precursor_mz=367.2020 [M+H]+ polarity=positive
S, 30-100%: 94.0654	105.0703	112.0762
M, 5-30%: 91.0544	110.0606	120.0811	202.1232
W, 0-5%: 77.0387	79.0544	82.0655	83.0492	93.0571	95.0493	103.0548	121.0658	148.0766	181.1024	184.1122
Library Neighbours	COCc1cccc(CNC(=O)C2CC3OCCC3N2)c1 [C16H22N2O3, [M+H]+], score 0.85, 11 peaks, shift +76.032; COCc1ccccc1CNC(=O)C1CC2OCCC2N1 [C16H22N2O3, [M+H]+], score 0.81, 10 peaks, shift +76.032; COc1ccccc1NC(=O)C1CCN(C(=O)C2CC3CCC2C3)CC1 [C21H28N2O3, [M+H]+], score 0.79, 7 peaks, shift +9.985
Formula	C22H26N2O3
Groups	amide; secondary amine; benzene ring; pyrrolidine
Smiles	O=C(NCc1cccc(COCc2ccccc2)c1)C1CC2OCCC2N1
Instrument	Bruker timsTOF Pro 2
Collision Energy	40 eV
Ccs	181.7
